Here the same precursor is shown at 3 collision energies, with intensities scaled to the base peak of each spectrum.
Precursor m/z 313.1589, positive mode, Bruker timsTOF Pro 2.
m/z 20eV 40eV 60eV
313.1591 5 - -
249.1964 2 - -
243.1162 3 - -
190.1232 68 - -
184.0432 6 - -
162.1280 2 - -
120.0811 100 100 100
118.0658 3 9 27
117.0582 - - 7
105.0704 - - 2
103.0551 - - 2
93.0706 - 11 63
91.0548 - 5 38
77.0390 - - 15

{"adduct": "[M+H]+", "fragments": "190.1232 C12H16NO+, 120.0811 C8H10N+, 118.0658 C8H8N+, 93.0706 C7H9+, 91.0548 C7H7+, 77.0390 C6H5+", "formula": "C15H24N2O3S", "smiles": "CC(C)NS(=O)(=O)Cc1ccccc1CNC(=O)C(C)C"}
